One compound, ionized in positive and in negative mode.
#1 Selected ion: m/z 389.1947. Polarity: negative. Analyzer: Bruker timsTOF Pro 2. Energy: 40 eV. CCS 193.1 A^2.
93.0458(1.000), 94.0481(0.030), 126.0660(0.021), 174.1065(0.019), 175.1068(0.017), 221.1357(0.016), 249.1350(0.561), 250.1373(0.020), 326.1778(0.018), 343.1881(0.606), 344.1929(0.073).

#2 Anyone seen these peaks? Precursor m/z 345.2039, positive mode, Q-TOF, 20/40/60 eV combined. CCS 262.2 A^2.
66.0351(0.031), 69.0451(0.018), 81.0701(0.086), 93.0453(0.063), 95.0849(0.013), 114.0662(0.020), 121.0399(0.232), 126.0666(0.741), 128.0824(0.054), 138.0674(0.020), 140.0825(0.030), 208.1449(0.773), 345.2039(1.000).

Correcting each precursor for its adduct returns 344.1965 from 389.1947 as [M+HCOO]-; 344.1966 from 345.2039 as [M+H]+.
- Which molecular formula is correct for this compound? C17H24N6O2
- Annotate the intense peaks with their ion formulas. from the [M+H]+ precursor, 208.1449 C11H18N3O+; 126.0666 C5H8N3O+; 121.0399 C6H5N2O+; 93.0453 C5H5N2+; 81.0701 C6H9+
- Give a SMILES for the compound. Cc1ncncc1C(=O)NC1CCCCC1Cc1nn(C)c(=O)n1C
